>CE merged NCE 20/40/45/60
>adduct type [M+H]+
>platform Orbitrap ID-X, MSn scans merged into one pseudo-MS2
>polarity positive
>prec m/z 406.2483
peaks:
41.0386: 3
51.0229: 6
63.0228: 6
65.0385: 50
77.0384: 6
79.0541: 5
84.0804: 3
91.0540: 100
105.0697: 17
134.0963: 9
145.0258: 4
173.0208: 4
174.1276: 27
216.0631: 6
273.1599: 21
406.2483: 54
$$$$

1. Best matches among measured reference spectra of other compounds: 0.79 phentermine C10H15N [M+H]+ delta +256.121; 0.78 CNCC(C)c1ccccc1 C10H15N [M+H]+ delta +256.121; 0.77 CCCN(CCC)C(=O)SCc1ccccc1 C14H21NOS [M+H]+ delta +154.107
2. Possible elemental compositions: C20H32ClN7 (+0.6 ppm), C25H31N3O2 (-1.5 ppm), C18H36FN5S2 (+3.5 ppm); 23 CHNOPSFCl formulas within 5 ppm
3. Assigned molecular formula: C25H31N3O2
4. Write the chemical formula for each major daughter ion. 273.1599 C16H21N2O2+, 174.1276 C12H16N+, 105.0697 C8H9+, 91.0540 C7H7+, 65.0385 C5H5+
5. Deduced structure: O=C(NC1CCN(Cc2ccccc2)CC1)C1CC(=O)N(CCc2ccccc2)C1
6. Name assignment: N-(1-BENZYLPIPERIDIN-4-YL)-5-OXO-1-(2-PHENYLETHYL)PYRROLIDINE-3-CARBOXAMIDE
